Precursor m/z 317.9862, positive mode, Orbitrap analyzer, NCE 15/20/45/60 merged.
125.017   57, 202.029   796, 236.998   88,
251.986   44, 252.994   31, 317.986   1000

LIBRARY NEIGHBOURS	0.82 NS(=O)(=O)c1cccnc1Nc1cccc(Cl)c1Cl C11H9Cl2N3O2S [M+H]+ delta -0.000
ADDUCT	[M+H]+
FORMULA	C11H9Cl2N3O2S
PRECURSOR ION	C11H10Cl2N3O2S+
SMILES	c1(Nc2ccncc2S(N)(=O)=O)ccc(Cl)c(Cl)c1
